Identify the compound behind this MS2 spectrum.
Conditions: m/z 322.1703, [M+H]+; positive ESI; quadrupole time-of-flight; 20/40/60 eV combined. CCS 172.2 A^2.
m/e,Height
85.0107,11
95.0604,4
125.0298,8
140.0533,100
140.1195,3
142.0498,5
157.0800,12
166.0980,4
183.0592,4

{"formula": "C15H23N5OS", "smiles": "C(CNC(=O)NC(C)c1csc(CC)n1)Cc1cnn(C)c1"}
